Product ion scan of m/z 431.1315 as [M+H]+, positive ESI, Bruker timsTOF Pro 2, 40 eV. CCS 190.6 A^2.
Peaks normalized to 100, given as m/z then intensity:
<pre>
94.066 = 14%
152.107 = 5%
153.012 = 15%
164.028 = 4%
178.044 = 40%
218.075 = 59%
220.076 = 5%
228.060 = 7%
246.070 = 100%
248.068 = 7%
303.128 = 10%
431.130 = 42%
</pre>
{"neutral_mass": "430.1230", "precursor_ion": "C21H24ClN4O2S+", "fragments": "303.128 C15H19N4OS+; 246.070 C12H12N3OS+; 218.075 C11H12N3S+; 178.044 C8H8N3S+; 94.066 C6H8N+", "formula": "C21H23ClN4O2S", "groups": "amide; aniline nitrogen; benzene ring; piperidine; thiophene; pyrimidine; aryl chloride", "smiles": "CC(CNC(=O)C1CCCN(c2ncnc3sccc23)C1)Oc1ccc(Cl)cc1"}
